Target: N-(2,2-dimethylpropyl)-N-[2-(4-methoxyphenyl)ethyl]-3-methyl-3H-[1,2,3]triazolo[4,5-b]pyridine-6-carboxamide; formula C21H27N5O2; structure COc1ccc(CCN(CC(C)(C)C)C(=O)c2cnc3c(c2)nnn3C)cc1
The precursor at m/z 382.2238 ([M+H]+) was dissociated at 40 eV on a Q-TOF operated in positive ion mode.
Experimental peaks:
135.081	100
133.040	28
105.070	22
161.046	9
120.058	5
103.055	5
79.055	4
105.045	3
77.039	3
134.061	3
107.061	2
106.053	2
CCS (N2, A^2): 190.1
